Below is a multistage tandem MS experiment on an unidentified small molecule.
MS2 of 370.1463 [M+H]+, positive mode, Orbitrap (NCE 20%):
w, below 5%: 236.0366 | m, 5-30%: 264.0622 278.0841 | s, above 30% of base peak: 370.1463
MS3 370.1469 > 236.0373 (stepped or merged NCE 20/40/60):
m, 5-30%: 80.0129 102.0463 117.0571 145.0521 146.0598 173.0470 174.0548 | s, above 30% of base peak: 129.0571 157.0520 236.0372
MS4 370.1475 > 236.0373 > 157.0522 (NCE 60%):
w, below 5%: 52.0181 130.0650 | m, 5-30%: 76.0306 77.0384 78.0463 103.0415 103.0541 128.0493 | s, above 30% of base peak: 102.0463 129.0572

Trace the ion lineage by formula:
C21H24NO3S+ -(C10H14)-> C11H10NO3S+
Q: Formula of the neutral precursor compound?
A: C21H23NO3S
Q: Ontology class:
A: Phenylpropanoids and polyketides / Stilbenes
Q: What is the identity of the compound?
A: Imrecoxib
Q: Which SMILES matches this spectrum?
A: CCCN1CC(c2ccc(S(C)(=O)=O)cc2)=C(c2ccc(C)cc2)C1=O
